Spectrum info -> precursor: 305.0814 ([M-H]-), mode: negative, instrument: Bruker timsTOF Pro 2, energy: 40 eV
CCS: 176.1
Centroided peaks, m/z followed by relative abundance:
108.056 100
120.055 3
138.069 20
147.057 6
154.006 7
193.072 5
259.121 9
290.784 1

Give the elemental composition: C14H15ClN4O2
Putative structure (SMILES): O=C(NCC1CCOC1c1ncn[nH]1)c1ccccc1Cl
